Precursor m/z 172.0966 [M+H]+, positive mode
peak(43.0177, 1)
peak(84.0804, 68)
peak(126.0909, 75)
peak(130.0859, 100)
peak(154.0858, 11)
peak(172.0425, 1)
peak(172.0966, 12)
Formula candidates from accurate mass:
C8H13NO3 (-1.3 ppm)
What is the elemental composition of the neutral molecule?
C8H13NO3
SMILES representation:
CC(=O)NC1(C(=O)O)CCCC1
Best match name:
1-acetamidocyclopentane-1-carboxylic acid
Instrument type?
Orbitrap ID-X
CE:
NCE 15
